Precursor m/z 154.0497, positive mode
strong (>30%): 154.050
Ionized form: [M+H]+. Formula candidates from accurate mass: C5H9F2NS (+0.3 ppm), C7H7NO3 (-1.1 ppm). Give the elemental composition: C7H7NO3. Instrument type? Orbitrap ID-X. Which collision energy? NCE 15.
